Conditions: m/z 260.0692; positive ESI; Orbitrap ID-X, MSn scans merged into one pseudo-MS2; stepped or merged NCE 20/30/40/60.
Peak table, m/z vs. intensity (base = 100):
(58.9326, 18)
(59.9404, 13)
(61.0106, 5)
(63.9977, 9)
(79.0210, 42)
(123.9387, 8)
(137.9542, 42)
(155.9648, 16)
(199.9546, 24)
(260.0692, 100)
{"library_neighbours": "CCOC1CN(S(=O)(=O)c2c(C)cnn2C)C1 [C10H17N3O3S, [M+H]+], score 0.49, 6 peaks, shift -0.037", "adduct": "[M+Na]+", "formula": "C12H12FNO3"}
